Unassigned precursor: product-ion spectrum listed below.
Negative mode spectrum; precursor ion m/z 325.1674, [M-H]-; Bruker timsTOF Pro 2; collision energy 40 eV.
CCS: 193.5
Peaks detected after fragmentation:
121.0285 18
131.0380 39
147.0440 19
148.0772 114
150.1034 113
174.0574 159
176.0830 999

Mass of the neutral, [M-H]- basis: 325.1674 + 1.0073 = 326.1747 Da
formula_candidates=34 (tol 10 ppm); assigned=C18H22N4O2; error=+1.2 ppm; rdbe=10
Fragment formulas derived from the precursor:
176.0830 C9H10N3O-, loss of C9H11NO
174.0574 C10H8NO2-, loss of C8H13N3
150.1034 C8H12N3-, loss of C10H9NO2
148.0772 C9H10NO-, loss of C9H11N3O
Record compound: N-(5-cyclopentyl-1H-pyrazol-3-yl)-2-(4-acetamidophenyl)acetamide [C18H22N4O2] CC(=O)Nc1ccc(CC(=O)Nc2cc(C3CCCC3)[nH]n2)cc1
